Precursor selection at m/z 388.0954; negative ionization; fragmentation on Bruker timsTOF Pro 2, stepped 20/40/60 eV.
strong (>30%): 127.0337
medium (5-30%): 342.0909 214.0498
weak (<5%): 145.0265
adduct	[M+HCOO]-
neutral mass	343.0966
formula	C15H16F3N3OS
fragments	342.0909 C15H15F3N3OS-, 127.0337 C5H7N2S-
neutral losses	CH2O2 (formic acid from the adduct) to 342.0909
groups	urea; benzene ring; thiazole; trifluoromethyl
name	3-[(2-methyl-1,3-thiazol-4-yl)methyl]-1-{1-[2-(trifluoromethyl)phenyl]ethyl}urea
smiles	Cc1nc(CNC(=O)NC(C)c2ccccc2C(F)(F)F)cs1
